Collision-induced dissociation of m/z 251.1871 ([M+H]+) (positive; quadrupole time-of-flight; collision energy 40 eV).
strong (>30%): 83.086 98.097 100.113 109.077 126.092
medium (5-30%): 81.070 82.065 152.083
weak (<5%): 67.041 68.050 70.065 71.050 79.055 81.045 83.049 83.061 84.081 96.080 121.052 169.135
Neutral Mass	250.1794
Precursor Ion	C13H23N4O+
Fragments	109.077 C6H9N2+, 100.113 C6H14N+, 98.097 C6H12N+
Formula	C13H22N4O
Rdbe	5
Groups	urea, pyrazole
Smiles	Cn1cc(CCNC(=O)N2CCCCCC2)cn1
